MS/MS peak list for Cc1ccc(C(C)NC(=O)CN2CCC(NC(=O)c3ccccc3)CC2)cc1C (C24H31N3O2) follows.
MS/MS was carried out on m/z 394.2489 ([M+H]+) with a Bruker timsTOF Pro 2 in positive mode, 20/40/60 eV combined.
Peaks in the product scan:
mz,intensity,formula
133.102,100,C10H13+
394.249,55,C24H32N3O2+
262.156,25,C14H20N3O2+
105.034,19,C7H5O+
105.070,14,C8H9+
217.134,14,C13H17N2O+
174.092,12,C11H12NO+
131.086,10,C10H11+
91.055,6,C7H7+
117.070,5,C9H9+
77.039,4,C6H5+
115.055,4,C9H7+
118.078,4,C9H10+
141.103,2,C7H13N2O+
96.081,2,C6H10N+
Collision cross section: 209.5
